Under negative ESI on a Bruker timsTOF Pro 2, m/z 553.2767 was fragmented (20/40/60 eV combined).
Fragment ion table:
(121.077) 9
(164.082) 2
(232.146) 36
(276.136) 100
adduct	[2M-H]-
neutral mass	277.1426
formula	C14H19N3O3
fragments	276.136 C14H18N3O3-; 232.146 C13H18N3O-; 121.077 C7H9N2-
smiles	Cc1nc(C)c(C(=O)N2CC(C)C(C(=O)O)C2)nc1C
